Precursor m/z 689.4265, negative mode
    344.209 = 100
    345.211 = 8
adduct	[2M-H]-
formula	C18H27N5O2
fragments	344.209 C18H26N5O2-
rdbe	8
instrument	Bruker timsTOF Pro 2
collision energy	40 eV
ccs	269.4
